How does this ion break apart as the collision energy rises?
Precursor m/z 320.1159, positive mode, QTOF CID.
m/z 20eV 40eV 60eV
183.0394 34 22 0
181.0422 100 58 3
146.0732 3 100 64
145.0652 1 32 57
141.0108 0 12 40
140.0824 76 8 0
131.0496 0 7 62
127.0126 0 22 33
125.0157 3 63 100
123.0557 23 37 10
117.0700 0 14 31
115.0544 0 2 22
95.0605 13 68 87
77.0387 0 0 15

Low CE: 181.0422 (C10H10ClO+) most intense. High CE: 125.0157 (C7H6Cl+) most intense.
Q: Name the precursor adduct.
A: [M+H]+
Q: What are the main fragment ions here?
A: 181.0422 C10H10ClO+, 145.0652 C10H9O+, 141.0108 C7H6ClO+, 140.0824 C6H10N3O+, 131.0496 C9H7O+, 125.0157 C7H6Cl+, 123.0557 C6H7N2O+, 117.0700 C9H9+
Q: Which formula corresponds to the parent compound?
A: C16H18ClN3O2
Q: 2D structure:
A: Cc1cc(CC(=O)NC2CCCOc3cc(Cl)ccc32)n[nH]1
